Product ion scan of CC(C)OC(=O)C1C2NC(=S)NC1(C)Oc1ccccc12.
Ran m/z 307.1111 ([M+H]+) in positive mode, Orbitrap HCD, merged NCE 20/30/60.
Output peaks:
143.049 = 119 [C10H7O+] / 145.065 = 504 [C10H9O+] / 171.044 = 696 [C11H7O2+] / 189.054 = 999 [C11H9O3+] / 231.101 = 567 [C14H15O3+] / 265.064 = 170 [C12H13N2O3S+] / 279.104 = 213 / 307.111 = 516 [C15H19N2O3S+]
